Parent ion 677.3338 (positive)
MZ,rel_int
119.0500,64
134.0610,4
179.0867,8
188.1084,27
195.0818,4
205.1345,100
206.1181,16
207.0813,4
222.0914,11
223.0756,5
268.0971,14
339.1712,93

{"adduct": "[2M+H]+", "formula": "C20H22N2O3", "smiles": "O=C(NC(C(=O)O)c1ccccc1)c1cccc(CN2CCCC2)c1", "name": "(2S)-2-phenyl-2-({3-[(pyrrolidin-1-yl)methyl]phenyl}formamido)acetic acid", "instrument": "Bruker timsTOF Pro 2", "collision_energy": "60 eV", "ccs": "251.5"}
